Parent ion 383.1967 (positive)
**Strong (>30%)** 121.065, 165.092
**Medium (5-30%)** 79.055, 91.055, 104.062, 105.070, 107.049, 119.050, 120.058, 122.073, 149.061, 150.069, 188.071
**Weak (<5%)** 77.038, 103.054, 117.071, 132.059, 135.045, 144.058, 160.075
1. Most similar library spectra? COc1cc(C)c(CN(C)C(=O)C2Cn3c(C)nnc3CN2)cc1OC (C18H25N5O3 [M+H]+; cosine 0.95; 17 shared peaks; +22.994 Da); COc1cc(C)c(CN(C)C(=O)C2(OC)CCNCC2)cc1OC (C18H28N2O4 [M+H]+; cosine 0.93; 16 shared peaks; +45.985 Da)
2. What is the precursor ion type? [M+H]+
3. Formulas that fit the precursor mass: C22H26N2O4 (+0.4 ppm), C12H28Cl2N10 (+4.9 ppm), C22H26F4O (-6.7 ppm), C17H29ClF6 (+8.4 ppm); 72 CHNOPSFCl formulas within 10 ppm
4. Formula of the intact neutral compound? C22H26N2O4
5. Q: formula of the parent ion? C22H27N2O4+
6. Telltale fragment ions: 121.065 = methoxybenzyl, 107.049 = hydroxybenzyl, 91.055 = benzyl/tropylium
7. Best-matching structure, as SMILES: COc1cc(C)c(CN(C)C(=O)c2ccc3c(c2)CCCC(=O)N3)cc1OC
8. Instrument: Bruker timsTOF Pro 2
9. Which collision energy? 60 eV
10. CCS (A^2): 198.1
